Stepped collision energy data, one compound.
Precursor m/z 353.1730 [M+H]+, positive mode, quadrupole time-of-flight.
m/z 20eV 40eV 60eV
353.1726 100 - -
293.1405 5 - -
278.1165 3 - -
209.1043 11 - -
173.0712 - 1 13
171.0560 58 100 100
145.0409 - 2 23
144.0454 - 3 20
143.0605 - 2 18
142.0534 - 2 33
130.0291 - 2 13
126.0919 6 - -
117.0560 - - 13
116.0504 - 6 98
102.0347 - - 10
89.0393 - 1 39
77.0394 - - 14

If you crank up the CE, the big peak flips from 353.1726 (C18H21N6O2+) to 171.0560 (C10H7N2O+).
1. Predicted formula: C18H20N6O2
2. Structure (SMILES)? c1(C2CN(C(=O)c3ccnn3-c3ccccc3)CC2OC)cn(C)nn1
